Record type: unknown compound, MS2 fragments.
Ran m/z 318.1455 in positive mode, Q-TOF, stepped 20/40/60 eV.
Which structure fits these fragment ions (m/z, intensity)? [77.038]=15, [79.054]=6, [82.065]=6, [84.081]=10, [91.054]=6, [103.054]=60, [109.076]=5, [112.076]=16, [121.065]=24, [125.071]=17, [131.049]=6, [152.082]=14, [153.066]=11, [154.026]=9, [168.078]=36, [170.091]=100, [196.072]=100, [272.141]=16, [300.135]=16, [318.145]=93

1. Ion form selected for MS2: [M+H]+
2. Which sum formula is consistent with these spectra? C16H19N3O4
3. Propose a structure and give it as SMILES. O=C(C(O)Cc1ccccc1)N1CCC(c2n[nH]c(=O)o2)CC1
